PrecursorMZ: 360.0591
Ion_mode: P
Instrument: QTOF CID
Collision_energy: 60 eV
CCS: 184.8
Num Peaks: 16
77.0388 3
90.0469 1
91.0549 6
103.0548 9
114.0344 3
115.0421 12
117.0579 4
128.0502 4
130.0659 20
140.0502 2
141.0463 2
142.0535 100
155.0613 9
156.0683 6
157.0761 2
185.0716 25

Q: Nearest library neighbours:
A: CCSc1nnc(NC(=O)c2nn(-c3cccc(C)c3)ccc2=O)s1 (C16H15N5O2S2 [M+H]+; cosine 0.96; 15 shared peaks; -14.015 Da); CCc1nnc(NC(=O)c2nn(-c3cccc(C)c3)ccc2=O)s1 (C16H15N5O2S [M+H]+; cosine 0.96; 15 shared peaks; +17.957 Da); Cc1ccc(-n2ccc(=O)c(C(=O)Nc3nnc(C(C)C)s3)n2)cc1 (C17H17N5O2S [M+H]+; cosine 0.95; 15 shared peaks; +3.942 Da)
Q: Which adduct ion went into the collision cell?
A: [M+H]+
Q: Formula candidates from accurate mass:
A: C10H17NO11S (-1.1 ppm), C15H13N5O2S2 (+2.1 ppm), C20H10FN3OS (-2.9 ppm), C12H17ClF3N3S2 (+3.8 ppm); 135 CHNOPSFCl formulas within 10 ppm
Q: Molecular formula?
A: C15H13N5O2S2
Q: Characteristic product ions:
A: 77.0388 = phenyl
Q: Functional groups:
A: amide; thioether; benzene ring
Q: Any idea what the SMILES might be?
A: CSc1nnc(NC(=O)c2nn(-c3cccc(C)c3)ccc2=O)s1
